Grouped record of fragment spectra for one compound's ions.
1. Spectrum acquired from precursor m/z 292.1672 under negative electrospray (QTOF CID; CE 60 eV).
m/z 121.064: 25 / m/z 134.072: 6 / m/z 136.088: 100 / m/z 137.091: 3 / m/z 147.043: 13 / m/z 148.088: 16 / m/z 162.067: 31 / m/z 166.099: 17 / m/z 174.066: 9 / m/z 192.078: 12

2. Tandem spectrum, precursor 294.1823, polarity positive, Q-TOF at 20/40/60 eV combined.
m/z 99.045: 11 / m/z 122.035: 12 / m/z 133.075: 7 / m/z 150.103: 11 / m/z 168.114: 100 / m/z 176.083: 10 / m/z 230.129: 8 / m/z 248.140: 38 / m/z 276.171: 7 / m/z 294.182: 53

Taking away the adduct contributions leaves 293.1745 from 292.1672 as [M-H]-, 293.1750 from 294.1823 as [M+H]+.
What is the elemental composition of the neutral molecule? C15H23N3O3
Determine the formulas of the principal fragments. from the [M+H]+ precursor, 248.140 C13H18N3O2+, 168.114 C8H14N3O+, 150.103 C8H12N3+, 122.035 C5H4N3O+, 99.045 C5H7O2+
Structure, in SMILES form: CCOC1CC(C(=O)Nc2cc(C3CCOCC3)[nH]n2)C1
